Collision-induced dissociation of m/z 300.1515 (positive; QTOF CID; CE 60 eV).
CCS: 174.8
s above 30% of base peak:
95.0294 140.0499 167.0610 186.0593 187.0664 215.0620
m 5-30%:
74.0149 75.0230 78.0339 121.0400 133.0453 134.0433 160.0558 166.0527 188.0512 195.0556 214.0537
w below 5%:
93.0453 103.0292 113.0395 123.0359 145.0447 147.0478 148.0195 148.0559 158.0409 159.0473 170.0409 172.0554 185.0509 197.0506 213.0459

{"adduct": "[M+H]+", "neutral_mass": "299.1434", "formula": "C17H18FN3O", "fragments": "215.0620 C12H8FN2O+, 186.0593 C11H7FN2+, 95.0294 C6H4F+", "smiles": "CC1(C)CCN1C(=O)c1cccnc1Nc1cccc(F)c1"}
